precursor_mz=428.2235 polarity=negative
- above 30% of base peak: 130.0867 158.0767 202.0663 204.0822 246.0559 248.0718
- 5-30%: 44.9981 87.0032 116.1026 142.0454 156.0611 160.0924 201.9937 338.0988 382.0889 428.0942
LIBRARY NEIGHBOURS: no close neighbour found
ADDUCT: [M+Cl]-
FORMULA: C23H31N5O
SMILES: n1c(C)cc(N2CCC(NC(=O)NC3CCCc4ccc(C)cc43)CC2)nc1C
INSTRUMENT: Orbitrap ID-X, MSn scans merged into one pseudo-MS2
COLLISION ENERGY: merged NCE 15/20/30/40/60
